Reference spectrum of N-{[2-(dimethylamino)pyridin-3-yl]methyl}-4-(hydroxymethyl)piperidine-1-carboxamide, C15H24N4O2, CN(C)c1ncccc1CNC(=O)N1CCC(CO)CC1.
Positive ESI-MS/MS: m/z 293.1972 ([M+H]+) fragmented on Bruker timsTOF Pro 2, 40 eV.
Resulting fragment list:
strong (>30%): 135.0924 [C8H11N2+]
medium (5-30%): 92.0501 [C6H6N+] 116.1074 [C6H14NO+] 123.0924 [C7H11N2+] 142.0871 [C7H12NO2+] 178.0982 [C9H12N3O+]
weak (<5%): 108.0811 [C7H10N+] 118.0653 [C8H8N+]
CCS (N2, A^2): 171.7
